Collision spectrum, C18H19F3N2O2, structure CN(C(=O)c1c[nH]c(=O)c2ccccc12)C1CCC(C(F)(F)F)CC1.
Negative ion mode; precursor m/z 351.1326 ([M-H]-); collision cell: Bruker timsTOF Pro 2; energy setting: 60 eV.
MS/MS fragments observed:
mz,intensity
143.0388,999
143.0484,165
144.0451,939
158.0617,65
172.0412,73
185.0342,102
199.0524,601
351.1290,64
Ion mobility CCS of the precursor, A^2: 189.9
